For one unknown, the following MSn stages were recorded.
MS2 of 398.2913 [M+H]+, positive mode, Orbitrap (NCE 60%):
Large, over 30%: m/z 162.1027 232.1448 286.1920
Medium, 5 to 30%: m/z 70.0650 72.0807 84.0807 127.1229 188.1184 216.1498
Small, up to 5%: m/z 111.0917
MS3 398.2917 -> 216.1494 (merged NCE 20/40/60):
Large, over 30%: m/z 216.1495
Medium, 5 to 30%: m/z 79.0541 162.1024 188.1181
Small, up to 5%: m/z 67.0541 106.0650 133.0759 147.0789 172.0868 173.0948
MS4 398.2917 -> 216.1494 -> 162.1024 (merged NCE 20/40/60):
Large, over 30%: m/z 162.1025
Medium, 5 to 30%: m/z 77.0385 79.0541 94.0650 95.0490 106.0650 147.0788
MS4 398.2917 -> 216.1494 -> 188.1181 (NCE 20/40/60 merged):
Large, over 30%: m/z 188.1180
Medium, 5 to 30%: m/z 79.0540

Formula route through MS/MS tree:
C23H36N5O+ -(C10H18N2O)-> C13H18N3+ -(C4H6)-> C9H12N3+
C23H36N5O+ -(C10H18N2O)-> C13H18N3+ -(C2H4)-> C11H14N3+
Assigned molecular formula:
C23H35N5O
In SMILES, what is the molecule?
CCN1CCN(CC#CCOC2CCN(c3ncnc4c3CCCC4)CC2)CC1
Identify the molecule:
4-(4-{[4-(4-ethylpiperazin-1-yl)but-2-yn-1-yl]oxy}piperidin-1-yl)-5,6,7,8-tetrahydroquinazoline
